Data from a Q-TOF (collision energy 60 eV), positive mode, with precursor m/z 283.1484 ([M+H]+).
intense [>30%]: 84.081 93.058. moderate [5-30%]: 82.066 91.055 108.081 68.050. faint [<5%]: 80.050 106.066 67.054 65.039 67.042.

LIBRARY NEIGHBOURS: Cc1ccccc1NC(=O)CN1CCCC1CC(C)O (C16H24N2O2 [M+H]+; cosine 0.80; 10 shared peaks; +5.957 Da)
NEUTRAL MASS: 282.1402
CANDIDATE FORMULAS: C14H19F5 (+1.5 ppm), C12H27O3PS (-2.6 ppm), C14H22N2O2S (+3.3 ppm), C12H24FO4P (+5.3 ppm), C9H23ClN6S (+6.3 ppm); 22 CHNOPSFCl formulas within 10 ppm
FORMULA: C14H22N2O2S
SMILES: CCS(=O)(=O)N1CCC(Nc2ccc(C)cc2)CC1
